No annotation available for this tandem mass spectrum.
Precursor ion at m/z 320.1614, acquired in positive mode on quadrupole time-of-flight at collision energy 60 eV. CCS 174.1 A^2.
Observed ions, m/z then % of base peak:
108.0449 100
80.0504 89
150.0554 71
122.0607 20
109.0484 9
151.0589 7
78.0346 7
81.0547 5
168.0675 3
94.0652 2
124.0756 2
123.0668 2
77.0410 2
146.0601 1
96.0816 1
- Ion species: [M+H]+
- Which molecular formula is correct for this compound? C16H21N3O4
- Annotated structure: Cc1oc(C2CC2)nc1C(=O)N1CC2COCCC2(C(N)=O)C1
